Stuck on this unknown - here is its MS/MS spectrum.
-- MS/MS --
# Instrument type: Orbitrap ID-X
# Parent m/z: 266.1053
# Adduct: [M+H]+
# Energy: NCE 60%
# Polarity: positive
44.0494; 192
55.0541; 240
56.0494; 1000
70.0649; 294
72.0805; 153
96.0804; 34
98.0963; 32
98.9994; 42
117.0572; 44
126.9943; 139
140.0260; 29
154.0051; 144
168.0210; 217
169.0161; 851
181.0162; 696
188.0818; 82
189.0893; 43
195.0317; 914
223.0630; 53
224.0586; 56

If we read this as [M+H]+, the neutral should be 266.1053 - 1.0073 = 265.0980 Da.
Mass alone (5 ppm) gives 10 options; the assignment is C13H16ClN3O, error -0.6 ppm, RDBE 7.
The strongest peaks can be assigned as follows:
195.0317 C9H8ClN2O+, loss of C4H9N
181.0162 C8H6ClN2O+, loss of C5H11N
169.0161 C7H6ClN2O+, loss of C6H11N
70.0649 C4H8N+, loss of C9H9ClN2O
56.0494 C3H6N+, loss of C10H11ClN2O
Annotated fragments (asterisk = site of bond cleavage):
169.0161 *N(*)c1nc2cc(Cl)ccc2o1
These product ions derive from CC1CCN(c2nc3cc(Cl)ccc3o2)CCN1, molecular formula C13H16ClN3O.
